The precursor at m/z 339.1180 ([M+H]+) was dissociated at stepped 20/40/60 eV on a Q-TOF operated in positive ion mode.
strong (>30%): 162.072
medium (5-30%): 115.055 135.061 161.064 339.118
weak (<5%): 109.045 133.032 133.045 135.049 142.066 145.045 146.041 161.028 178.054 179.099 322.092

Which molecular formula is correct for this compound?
C16H19FN2O3S
Suggested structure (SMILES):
O=C(CC1CCS(=O)(=O)C1)NCCc1c[nH]c2cc(F)ccc12
What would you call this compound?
2-(1,1-dioxo-1lambda6-thiolan-3-yl)-N-[2-(6-fluoro-1H-indol-3-yl)ethyl]acetamide
